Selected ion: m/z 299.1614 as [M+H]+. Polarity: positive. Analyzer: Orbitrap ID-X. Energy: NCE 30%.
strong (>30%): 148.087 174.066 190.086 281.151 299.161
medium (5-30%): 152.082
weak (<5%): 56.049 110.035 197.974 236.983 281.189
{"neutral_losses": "H2O (water) to 281.151", "formula": "C15H18N6O", "smiles": "Cc1nn(C)c2ncc(C(=O)Nc3cc(C(C)C)[nH]n3)cc12"}
